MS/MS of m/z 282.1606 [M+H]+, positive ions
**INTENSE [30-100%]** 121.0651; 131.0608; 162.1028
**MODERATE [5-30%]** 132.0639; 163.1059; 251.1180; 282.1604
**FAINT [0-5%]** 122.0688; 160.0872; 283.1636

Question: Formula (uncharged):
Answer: C17H19N3O
Question: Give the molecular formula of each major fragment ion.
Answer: 251.1180 C16H15N2O+, 162.1028 C9H12N3+, 131.0608 C8H7N2+, 121.0651 C8H9O+
Question: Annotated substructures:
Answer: phenol, tertiary amine, benzene ring, pyridine, imidazole
Question: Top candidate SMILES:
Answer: CC(c1cccc(O)c1)N(C)Cc1cn2ccccc2n1
Question: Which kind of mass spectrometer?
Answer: Bruker timsTOF Pro 2
Question: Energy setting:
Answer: 20 eV
Question: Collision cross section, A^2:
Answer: 168.3
